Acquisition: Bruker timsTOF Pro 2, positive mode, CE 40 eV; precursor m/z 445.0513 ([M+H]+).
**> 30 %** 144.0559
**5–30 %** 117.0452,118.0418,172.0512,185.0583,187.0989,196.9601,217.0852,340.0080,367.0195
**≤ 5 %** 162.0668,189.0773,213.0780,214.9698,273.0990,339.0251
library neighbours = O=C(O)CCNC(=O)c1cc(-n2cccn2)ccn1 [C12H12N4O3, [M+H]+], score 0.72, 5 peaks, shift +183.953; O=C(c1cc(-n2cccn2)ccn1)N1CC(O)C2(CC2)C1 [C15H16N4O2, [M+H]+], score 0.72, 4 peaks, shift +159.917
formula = C19H17BrN4O4
precursor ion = C19H18BrN4O4+
fragments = 196.9601 C8H6BrO+; 172.0512 C9H6N3O+; 144.0559 C8H6N3+
smiles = COC(=O)C(CNC(=O)c1cccc(-n2cccn2)n1)Oc1ccc(Br)cc1
